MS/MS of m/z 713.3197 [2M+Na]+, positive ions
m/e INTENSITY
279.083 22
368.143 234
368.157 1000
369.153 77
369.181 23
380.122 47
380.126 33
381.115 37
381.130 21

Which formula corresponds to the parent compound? C16H22F3N3O2. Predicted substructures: alcohol, urea, pyridine, trifluoromethyl. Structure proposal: O=C(NCc1cccc(C(F)(F)F)n1)NC(CO)C1CCCCC1. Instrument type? Bruker timsTOF Pro 2. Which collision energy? 20/40/60 eV combined. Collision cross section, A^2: 258.4.
